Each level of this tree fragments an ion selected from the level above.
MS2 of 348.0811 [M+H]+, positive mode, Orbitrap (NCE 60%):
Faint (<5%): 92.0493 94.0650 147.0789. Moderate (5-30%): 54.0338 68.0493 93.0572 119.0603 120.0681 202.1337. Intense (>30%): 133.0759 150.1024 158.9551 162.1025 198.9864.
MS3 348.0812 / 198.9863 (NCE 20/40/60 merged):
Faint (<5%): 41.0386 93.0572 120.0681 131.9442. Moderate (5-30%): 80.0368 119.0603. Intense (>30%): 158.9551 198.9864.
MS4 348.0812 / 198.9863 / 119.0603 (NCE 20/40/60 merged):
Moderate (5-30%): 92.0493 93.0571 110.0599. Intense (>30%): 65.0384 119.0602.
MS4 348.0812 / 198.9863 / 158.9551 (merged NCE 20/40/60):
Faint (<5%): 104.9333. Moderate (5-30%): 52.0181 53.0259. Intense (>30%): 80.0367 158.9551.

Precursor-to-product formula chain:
C15H19BrN5+, minus C8H11N3 gives C7H8BrN2+, minus BrH gives C7H7N2+
C15H19BrN5+, minus C8H11N3 gives C7H8BrN2+, minus C3H4 gives C4H4BrN2+
Assigned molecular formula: C15H18BrN5. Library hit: 4-{3-[(4-bromo-1H-pyrazol-1-yl)methyl]azetidin-1-yl}-2-cyclopropyl-6-methylpyrimidine. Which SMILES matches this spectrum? Cc1cc(N2CC(Cn3cc(Br)cn3)C2)nc(C2CC2)n1.
